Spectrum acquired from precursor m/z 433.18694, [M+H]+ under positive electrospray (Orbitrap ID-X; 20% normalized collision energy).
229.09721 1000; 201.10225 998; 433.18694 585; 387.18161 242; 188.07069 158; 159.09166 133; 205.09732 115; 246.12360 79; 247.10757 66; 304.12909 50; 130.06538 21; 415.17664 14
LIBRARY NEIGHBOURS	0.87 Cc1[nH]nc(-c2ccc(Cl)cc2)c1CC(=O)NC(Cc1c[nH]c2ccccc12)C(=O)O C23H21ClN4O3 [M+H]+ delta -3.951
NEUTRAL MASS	432.1798
FORMULA	C24H24N4O4
PRECURSOR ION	C24H25N4O4+
FRAGMENTS	387.18161 C23H23N4O2+; 229.09721 C13H13N2O2+; 201.10225 C12H13N2O+
NEUTRAL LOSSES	CH2O2 (formic acid (or H2O + CO)) to 387.18161
CLASS	Carboxylic acids and derivatives
GROUPS	carboxylic acid; amide; methoxy; benzene ring; indole; pyrazole
SMILES	COc1ccc(-c2n[nH]c(C)c2CC(=O)NC(Cc2c[nH]c3ccccc23)C(=O)O)cc1
